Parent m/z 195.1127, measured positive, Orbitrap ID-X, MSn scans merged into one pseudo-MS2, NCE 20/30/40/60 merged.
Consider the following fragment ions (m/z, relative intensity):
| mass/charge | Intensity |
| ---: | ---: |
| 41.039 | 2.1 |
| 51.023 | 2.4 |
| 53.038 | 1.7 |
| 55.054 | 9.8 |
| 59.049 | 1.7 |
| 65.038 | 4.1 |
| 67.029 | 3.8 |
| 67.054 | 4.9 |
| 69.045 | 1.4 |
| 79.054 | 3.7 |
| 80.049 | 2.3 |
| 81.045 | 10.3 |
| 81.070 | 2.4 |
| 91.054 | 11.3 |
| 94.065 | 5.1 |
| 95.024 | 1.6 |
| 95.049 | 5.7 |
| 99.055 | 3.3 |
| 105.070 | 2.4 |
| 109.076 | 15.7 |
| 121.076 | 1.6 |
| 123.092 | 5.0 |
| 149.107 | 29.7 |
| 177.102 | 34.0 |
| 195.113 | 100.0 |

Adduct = [M+H]+
Neutral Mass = 194.1055
Formula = C10H14N2O2
Fragments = 177.102 C10H13N2O+, 149.107 C9H13N2+, 123.092 C7H11N2+, 109.076 C6H9N2+, 81.045 C4H5N2+, 67.054 C5H7+, 67.029 C3H3N2+, 55.054 C4H7+
Smiles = O=C(O)c1cc(C2CCCCC2)[nH]n1
Name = 3-cyclohexyl-1H-pyrazole-5-carboxylic acid
